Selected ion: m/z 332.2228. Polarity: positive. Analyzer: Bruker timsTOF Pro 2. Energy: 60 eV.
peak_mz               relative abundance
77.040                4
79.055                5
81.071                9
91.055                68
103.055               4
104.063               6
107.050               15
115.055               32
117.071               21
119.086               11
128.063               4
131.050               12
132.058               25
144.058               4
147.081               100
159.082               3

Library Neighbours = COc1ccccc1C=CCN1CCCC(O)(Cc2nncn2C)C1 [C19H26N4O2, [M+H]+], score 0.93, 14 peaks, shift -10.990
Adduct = [M+H]+
Formula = C20H29NO3
Fragments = 147.081 C10H11O+; 132.058 C9H8O+; 117.071 C9H9+; 115.055 C9H7+; 91.055 C7H7+
Rdbe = 7
Smiles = COc1ccc2c(c1)C(C(=O)NCC1CCCOC1C(C)C)CC2
